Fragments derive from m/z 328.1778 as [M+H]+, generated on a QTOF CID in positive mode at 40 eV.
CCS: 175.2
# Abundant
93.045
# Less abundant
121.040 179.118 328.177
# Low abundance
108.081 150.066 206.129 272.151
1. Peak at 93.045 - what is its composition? C5H5N2+
2. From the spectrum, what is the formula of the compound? C17H21N5O2
3. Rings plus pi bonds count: 10
4. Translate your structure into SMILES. CCc1nnc(C23CCCC2CN(C(=O)c2nccnc2C)C3)o1
5. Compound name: 2-[(3aR,6aR)-3a-(5-ethyl-1,3,4-oxadiazol-2-yl)-octahydrocyclopenta[c]pyrrole-2-carbonyl]-3-methylpyrazine
